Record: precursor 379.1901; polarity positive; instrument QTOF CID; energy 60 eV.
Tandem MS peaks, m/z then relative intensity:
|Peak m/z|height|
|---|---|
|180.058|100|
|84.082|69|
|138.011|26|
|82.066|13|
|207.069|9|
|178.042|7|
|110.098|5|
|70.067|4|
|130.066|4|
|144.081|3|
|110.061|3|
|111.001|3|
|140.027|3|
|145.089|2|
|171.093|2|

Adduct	[M+H]+
Formula	C19H27ClN4O2
Groups	lactam; secondary amine; urea; benzene ring; piperidine; aryl chloride
Smiles	CCNC(=O)N1CCC(NC2CCCN(c3ccccc3Cl)C2=O)CC1
